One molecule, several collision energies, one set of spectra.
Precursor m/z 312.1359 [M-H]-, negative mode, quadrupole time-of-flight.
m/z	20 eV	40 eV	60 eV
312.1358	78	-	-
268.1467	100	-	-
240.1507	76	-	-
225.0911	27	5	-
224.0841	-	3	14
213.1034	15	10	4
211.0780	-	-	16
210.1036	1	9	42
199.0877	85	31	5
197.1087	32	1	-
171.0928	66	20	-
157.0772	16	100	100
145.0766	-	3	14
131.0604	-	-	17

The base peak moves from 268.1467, C16H18N3O-, at the lowest energy to 157.0772, C10H9N2-, at the highest.
Q: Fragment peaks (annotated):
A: 268.1467 C16H18N3O-; 240.1507 C15H18N3-; 224.0841 C13H10N3O-; 213.1034 C13H13N2O-; 210.1036 C13H12N3-; 157.0772 C10H9N2-; 145.0766 C9H9N2-
Q: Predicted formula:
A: C17H19N3O3
Q: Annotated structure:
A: Cc1nc2ccc(C(=O)N(C3CC3)C(C)C(=O)O)cc2nc1C
